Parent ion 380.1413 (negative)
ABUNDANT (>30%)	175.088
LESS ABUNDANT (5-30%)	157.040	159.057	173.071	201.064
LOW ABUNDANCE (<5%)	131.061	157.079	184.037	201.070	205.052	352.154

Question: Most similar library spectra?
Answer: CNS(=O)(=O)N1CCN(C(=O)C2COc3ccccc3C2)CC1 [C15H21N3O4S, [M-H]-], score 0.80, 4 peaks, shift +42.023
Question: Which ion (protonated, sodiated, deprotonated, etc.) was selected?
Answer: [M-H]-
Question: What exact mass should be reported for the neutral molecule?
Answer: 381.1477
Question: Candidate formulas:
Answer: C17H19N9S (+0.4 ppm), C24H19N3O2 (+2.2 ppm), C23H24ClNO2 (-2.6 ppm), C21H23ClF3N (+3.8 ppm), C20H15N9 (+9.3 ppm); 96 CHNOPSFCl formulas within 10 ppm
Question: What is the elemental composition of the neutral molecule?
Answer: C24H19N3O2
Question: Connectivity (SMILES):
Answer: C(#N)c1ccccc1-c1ccccc1C(=O)Nc1ccc2c(c1)CCN2C(C)=O
Question: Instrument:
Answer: Bruker timsTOF Pro 2
Question: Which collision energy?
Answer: 40 eV
Question: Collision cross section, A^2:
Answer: 199.0
